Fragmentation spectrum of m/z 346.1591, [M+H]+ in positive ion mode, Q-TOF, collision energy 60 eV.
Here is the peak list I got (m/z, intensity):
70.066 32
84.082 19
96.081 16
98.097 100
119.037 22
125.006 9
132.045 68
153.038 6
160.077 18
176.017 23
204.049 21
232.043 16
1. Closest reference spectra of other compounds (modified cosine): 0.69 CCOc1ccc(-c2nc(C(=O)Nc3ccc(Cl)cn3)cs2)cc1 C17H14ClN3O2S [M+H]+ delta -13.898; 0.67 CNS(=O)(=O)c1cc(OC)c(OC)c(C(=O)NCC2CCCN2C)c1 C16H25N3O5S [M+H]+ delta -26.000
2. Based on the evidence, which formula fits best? C18H23N3O2S
3. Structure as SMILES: CCOc1ccc(-c2nc(C(=O)NCC3CCCN3C)cs2)cc1
